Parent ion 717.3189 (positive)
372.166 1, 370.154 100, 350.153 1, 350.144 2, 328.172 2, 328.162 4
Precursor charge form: [2M+Na]+. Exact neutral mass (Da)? 347.1645. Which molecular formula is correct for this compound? C18H22FN3O3. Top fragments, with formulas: 370.154 C18H22FN3NaO3+. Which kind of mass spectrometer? Bruker timsTOF Pro 2. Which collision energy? 40 eV. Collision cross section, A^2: 252.3.
